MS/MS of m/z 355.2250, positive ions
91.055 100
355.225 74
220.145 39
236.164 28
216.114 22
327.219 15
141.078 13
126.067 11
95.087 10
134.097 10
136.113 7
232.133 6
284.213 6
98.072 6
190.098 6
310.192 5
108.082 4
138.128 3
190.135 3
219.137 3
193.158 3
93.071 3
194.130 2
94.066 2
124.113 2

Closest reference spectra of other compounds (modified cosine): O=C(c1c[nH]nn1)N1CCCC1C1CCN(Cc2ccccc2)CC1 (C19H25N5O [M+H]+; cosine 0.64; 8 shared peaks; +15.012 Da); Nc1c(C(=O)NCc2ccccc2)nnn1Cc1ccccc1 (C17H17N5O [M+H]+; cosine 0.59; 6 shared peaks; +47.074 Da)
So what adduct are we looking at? [M+H]+
Formulas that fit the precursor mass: C19H26N6O (+2.6 ppm), C15H31FN2O6 (+3.1 ppm), C16H32F2N2O2S (+7.0 ppm); 33 CHNOPSFCl formulas within 10 ppm
From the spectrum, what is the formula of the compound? C19H26N6O
Key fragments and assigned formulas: 134.097 C9H12N+; 95.087 C7H11+; 91.055 C7H7+
Substructures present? amide; tertiary amine; benzene ring; piperazine
Any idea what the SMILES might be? O=C(Cn1cnnn1)N1CCN(Cc2ccccc2)C2(CCCCC2)C1
MS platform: Bruker timsTOF Pro 2
Which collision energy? 20/40/60 eV combined
CCS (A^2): 180.5
